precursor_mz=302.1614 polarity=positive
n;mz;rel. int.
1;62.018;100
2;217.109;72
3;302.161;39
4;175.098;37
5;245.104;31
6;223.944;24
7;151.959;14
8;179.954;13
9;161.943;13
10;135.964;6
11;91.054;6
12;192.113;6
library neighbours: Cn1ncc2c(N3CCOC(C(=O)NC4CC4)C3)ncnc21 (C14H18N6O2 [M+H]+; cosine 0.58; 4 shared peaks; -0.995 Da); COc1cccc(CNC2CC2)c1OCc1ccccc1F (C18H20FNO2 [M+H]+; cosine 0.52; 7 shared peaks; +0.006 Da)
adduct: [M+H]+
candidate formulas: C15H19N5O2 (+0.8 ppm), C15H27NOS2 (+2.4 ppm), C9H25Cl2N7 (-2.4 ppm), C10H20ClN9 (+3.7 ppm); 10 CHNOPSFCl formulas within 5 ppm
formula: C15H19N5O2
precursor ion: C15H20N5O2+
instrument: Orbitrap ID-X
collision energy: NCE 30%
